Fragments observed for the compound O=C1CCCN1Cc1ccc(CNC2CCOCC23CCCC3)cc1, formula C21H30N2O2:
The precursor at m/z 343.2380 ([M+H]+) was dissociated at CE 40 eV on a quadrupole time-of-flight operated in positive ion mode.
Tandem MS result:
79.055 : 2 <C6H7+>
91.055 : 2 <C7H7+>
93.071 : 4 <C7H9+>
95.086 : 3 <C7H11+>
103.055 : 4 <C8H7+>
105.070 : 11 <C8H9+>
119.050 : 2
120.081 : 3 <C8H10N+>
132.082 : 4 <C9H10N+>
145.099 : 5
146.098 : 3 <C10H12N+>
160.112 : 7 <C11H14N+>
188.107 : 100 <C12H14NO+>
